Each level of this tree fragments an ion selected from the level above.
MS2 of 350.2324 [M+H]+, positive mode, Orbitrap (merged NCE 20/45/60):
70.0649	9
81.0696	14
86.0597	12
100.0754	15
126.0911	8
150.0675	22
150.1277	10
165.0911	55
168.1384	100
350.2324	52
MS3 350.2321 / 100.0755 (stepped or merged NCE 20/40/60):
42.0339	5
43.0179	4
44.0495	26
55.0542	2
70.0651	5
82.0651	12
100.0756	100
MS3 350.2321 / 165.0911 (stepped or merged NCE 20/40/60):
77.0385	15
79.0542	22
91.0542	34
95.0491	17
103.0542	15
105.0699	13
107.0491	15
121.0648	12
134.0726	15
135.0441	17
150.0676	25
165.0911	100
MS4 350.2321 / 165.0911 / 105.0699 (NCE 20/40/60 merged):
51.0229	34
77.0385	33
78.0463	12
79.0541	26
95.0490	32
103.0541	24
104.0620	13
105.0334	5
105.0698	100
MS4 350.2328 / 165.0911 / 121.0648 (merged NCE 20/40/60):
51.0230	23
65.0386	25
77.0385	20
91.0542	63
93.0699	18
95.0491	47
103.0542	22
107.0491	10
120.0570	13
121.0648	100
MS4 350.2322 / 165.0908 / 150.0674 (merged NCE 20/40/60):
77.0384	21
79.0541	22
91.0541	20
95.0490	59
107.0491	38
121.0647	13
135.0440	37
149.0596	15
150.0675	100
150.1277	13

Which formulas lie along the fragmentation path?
C20H32NO4+, minus C15H22O3 gives C5H10NO+
C20H32NO4+, minus C10H19NO2 gives C10H13O2+, minus C2H4O2 gives C8H9+
C20H32NO4+, minus C10H19NO2 gives C10H13O2+, minus C2H4O gives C8H9O+
C20H32NO4+, minus C10H19NO2 gives C10H13O2+, minus CH3 gives C9H10O2+
1. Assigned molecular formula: C20H31NO4
2. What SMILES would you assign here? COc1ccc(CCOC2CCCCC2N2CCC(O)C2)cc1OC
3. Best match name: Vernakalant
